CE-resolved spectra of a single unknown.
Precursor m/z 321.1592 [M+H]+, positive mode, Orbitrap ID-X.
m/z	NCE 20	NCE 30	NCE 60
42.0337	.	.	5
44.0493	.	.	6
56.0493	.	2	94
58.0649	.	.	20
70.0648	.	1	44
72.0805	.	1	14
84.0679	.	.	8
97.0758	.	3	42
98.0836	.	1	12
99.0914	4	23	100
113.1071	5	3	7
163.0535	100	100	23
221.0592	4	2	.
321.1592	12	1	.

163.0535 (C5H11N2O2S+) rules the low-energy spectrum, and 99.0914 (C5H11N2+) rules the high-energy one.
fragments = 163.0535 C5H11N2O2S+; 99.0914 C5H11N2+; 98.0836 C5H10N2+; 97.0758 C5H9N2+; 72.0805 C4H10N+; 70.0648 C4H8N+; 58.0649 C3H8N+; 56.0493 C3H6N+
formula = C12H24N4O4S
smiles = CC(C(=O)O)N1CCN(S(=O)(=O)N2CCN(C)CC2)CC1
name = 2-{4-[(4-methylpiperazin-1-yl)sulfonyl]piperazin-1-yl}propanoic acid
